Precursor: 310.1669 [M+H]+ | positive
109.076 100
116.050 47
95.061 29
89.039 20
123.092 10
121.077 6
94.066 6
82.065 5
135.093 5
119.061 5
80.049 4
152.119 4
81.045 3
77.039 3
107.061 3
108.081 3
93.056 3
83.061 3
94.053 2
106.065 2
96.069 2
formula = C17H19N5O
fragments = 123.092 C7H11N2+, 116.050 C8H6N+, 109.076 C6H9N2+, 95.061 C5H7N2+, 89.039 C7H5+
smiles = Cn1ncc2c1CCCN(C(=O)NCc1ccc(C#N)cc1)C2
instrument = Bruker timsTOF Pro 2
collision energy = 60 eV
ccs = 165.1
